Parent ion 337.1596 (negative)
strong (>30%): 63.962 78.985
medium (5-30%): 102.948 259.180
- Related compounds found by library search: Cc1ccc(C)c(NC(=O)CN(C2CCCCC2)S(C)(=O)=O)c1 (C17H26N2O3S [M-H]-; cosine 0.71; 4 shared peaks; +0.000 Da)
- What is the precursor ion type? [M-H]-
- So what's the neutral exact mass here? 338.1664
- Candidate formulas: C17H23F5O (-0.1 ppm), C17H26N2O3S (+1.4 ppm), C15H28F2N2S2 (+2.0 ppm), C16H31ClO3S (-4.0 ppm); 24 CHNOPSFCl formulas within 5 ppm
- What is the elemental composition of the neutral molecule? C17H26N2O3S
- Which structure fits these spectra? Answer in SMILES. CC(NC(=O)CN(C1CCCCC1)S(C)(=O)=O)c1ccccc1
- Which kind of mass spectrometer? Orbitrap ID-X
- CE: NCE 60
